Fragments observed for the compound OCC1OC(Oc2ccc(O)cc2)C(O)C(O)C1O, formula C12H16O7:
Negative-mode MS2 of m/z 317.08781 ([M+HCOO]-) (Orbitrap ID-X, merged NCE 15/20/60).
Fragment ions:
big peaks, >30%:
271.08138 [C12H15O7-] 161.04506 [C6H9O5-] 108.02117 [C6H4O2-] 44.99774 [CHO2-]
mid-size peaks, 5-30%:
109.02900 [C6H5O2-]
